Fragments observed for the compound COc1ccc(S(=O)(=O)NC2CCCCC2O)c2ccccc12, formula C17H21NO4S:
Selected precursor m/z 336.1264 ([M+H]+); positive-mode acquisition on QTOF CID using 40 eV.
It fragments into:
[77.039, 2]|[79.054, 13]|[81.070, 59]|[98.097, 100]|[157.066, 5]|[173.061, 5]
Collision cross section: 180.8
